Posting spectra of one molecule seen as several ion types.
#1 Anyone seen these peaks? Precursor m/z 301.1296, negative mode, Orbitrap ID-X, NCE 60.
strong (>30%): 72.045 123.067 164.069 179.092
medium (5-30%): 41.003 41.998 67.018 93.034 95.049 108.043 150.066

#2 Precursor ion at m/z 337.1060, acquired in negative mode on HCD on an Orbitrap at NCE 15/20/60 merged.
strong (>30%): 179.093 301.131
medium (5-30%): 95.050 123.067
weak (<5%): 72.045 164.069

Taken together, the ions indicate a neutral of 302.1369 from 301.1296 as [M-H]-, 302.1366 from 337.1060 as [M+Cl]-.
formula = C15H18N4O3
fragments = from the [M+Cl]- precursor, 179.093 C8H11N4O-, 123.067 C5H7N4-, 95.050 C6H7O-
smiles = Cc1cc(C(=O)Nc2nn(C)c3c2CC(C)C(=O)N3)c(C)o1
